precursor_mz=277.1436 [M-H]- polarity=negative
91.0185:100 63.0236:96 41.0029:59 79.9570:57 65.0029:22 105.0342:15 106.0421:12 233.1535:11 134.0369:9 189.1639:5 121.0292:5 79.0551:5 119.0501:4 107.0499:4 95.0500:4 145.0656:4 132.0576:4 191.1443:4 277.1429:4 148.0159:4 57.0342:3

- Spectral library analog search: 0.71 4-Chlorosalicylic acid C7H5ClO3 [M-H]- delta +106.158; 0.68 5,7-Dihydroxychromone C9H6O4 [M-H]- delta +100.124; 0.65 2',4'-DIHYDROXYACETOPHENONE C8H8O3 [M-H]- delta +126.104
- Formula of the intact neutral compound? C16H22O4
- double_bond_equivalents: 6
- Compound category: Macrolides and analogues
- Natural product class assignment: Polyketides / Macrolides / Zearalenones
- Identity: de-O-methyllasiodiplodin
- SMILES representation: c12cc(O)cc(O)c1C(=O)OC(C)CCCCCCC2
- Instrument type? Orbitrap ID-X
- CE: 60% (normalized)
